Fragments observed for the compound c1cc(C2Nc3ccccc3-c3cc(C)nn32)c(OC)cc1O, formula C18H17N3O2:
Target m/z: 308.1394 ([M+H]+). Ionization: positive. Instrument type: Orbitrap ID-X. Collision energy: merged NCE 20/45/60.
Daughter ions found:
large (30-100%)	91.0538 [C7H7+] / 173.0946 [C10H11N3+] / 308.1397 [C18H18N3O2+]
medium (5-30%)	143.0725 / 172.0866 [C10H10N3+] / 262.0762 / 264.1493 [C17H18N3+] / 292.1084 [C17H14N3O2+] / 293.1164 [C17H15N3O2+]
small (0-5%)	264.0774 / 264.1126 [C16H14N3O+]
